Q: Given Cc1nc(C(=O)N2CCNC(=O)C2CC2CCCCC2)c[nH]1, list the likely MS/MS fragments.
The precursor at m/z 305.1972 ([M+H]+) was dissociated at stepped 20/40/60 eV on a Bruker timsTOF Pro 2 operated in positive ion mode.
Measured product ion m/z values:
m/z,Abundance
109.040,1000
152.082,919
277.203,621
305.198,527
108.056,442
81.045,122
169.170,65
197.165,37
151.098,29
259.192,29
126.128,20
Collision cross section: 178.9
